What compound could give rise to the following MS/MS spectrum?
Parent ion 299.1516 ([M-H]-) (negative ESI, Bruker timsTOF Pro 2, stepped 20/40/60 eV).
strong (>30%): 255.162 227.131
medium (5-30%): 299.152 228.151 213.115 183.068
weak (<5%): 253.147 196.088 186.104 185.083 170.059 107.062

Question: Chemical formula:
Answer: C16H20N4O2
Question: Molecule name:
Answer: 4-(propan-2-yl)-2-{2-[1-(propan-2-yl)-1H-pyrazol-4-yl]ethenyl}pyrimidine-5-carboxylic acid
Question: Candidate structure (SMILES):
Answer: CC(C)c1nc(C=Cc2cnn(C(C)C)c2)ncc1C(=O)O
